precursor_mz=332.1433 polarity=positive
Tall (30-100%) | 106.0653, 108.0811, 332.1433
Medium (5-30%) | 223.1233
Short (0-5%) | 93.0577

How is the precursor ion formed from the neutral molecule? [M+H]+. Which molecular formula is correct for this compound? C17H21N3O2S. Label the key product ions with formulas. 223.1233 C15H15N2+, 108.0811 C7H10N+, 106.0653 C7H8N+. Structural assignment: CCNS(=O)(=O)c1ccc2c(c1)N(Cc1cccnc1C)CC2. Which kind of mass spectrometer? Bruker timsTOF Pro 2. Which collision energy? 20 eV. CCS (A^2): 174.9.
